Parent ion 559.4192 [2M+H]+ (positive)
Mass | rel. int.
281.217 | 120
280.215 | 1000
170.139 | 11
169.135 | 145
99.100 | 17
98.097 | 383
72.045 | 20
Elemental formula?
C14H25N5O
Which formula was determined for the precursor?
C28H51N10O2+
Top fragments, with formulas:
280.215 C14H26N5O+, 169.135 C9H17N2O+, 98.097 C6H12N+
Total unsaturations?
5
Structural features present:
amide, secondary amine, pyrrolidine
What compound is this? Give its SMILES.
CC(C)c1nncn1CCNC(=O)C1NCCC1(C)C
Instrument:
Bruker timsTOF Pro 2
Which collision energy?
20/40/60 eV combined
Collision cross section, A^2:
234.5
